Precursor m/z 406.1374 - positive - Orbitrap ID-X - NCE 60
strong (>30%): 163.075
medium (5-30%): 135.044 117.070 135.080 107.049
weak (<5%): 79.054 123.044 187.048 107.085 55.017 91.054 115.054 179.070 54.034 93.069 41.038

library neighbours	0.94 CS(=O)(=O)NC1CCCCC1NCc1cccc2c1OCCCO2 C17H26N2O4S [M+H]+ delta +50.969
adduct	[M+H]+
neutral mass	405.1300
candidate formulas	C20H18F3N3O3 (+0.2 ppm), C19H29Cl2NO2S (+1.3 ppm), C16H20N7O4P (-3.2 ppm), C25H24ClNS (-4.1 ppm); 76 CHNOPSFCl formulas within 5 ppm
formula	C20H18F3N3O3
fragments	163.075 C10H11O2+; 135.080 C9H11O+; 135.044 C8H7O2+; 117.070 C9H9+; 107.049 C7H7O+; 79.054 C6H7+
smiles	O=C(Cn1c(C(F)(F)F)nc2ccccc21)NCc1ccc2c(c1)OCCCO2
name	N-[(3,4-DIHYDRO-2H-1,5-BENZODIOXEPIN-7-YL)METHYL]-2-[2-(TRIFLUOROMETHYL)-1H-1,3-BENZODIAZOL-1-YL]ACETAMIDE
